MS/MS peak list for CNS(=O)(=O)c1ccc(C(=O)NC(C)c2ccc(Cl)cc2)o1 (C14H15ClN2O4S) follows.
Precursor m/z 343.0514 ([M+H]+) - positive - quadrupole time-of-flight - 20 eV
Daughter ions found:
Major (30-100%):
139.031 [C8H8Cl+]; 205.028 [C6H9N2O4S+]
Moderate (5-30%):
173.986 [C5H4NO4S+]
Minor (0-5%):
103.054 [C8H7+]; 135.081
Ion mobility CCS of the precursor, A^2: 181.8
